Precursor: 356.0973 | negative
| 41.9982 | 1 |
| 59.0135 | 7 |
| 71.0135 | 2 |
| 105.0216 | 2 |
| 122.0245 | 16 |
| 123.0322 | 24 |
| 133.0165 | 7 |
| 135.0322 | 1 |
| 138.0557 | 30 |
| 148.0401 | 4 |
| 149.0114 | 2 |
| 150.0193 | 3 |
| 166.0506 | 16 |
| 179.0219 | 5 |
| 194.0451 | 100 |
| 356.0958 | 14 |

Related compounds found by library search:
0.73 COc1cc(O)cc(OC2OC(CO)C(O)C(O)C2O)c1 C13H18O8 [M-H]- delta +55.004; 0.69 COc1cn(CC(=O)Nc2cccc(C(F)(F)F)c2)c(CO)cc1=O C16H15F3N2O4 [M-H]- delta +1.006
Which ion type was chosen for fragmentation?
[M-H]-
Which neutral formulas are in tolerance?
C16H18ClF2N3O2 (-2.8 ppm), C8H20Cl2F3N7O (-3.6 ppm), C15H19NO9 (-3.9 ppm); 48 CHNOPSFCl formulas within 5 ppm
Which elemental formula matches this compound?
C15H19NO9
Assigned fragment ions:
194.0451 C9H8NO4-; 166.0506 C8H8NO3-; 138.0557 C7H8NO2-; 123.0322 C6H5NO2-; 122.0245 C6H4NO2-
Which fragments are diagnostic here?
59.0135 = acetate or sugar cross-ring ion
Putative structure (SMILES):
C1(=O)Nc2ccc(OC)cc2OC1OC1OC(CO)C(O)C(O)C1O
Chemical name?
(2S,3R,4S,5S,6R)-2-[[(2R)-3-hydroxy-7-methoxy-2H-1,4-benzoxazin-2-yl]oxy]-6-(hydroxymethyl)oxane-3,4,5-triol
Which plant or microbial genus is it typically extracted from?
Zea
MS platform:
Orbitrap ID-X
Energy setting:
NCE 20/30/60 merged
